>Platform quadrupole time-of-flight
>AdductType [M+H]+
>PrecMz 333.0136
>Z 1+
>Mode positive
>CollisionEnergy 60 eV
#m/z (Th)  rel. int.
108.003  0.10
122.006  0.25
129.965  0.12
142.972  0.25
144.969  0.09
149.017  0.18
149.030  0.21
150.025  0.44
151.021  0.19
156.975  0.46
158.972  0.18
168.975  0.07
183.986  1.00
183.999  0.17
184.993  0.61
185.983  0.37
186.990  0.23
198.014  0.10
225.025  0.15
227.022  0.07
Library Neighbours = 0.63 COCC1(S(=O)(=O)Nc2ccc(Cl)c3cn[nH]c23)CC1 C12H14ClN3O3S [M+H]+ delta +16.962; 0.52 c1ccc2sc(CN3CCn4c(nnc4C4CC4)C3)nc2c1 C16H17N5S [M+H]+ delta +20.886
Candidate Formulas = C12H13ClN2O3S2 (+2.1 ppm), C10H10ClN4O5P (-4.2 ppm), C11H7F6O3P (+7.9 ppm), C12H6Cl2N8 (-8.8 ppm); 119 CHNOPSFCl formulas within 10 ppm
Formula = C12H13ClN2O3S2
Fragments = 184.993 C7H6ClN2S+; 150.025 C7H6N2S+; 149.017 C7H5N2S+
Smiles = CC(C)(C(=O)Nc1nc2ccc(Cl)cc2s1)S(C)(=O)=O
Name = N-(6-chloro-1,3-benzothiazol-2-yl)-2-methanesulfonyl-2-methylpropanamide
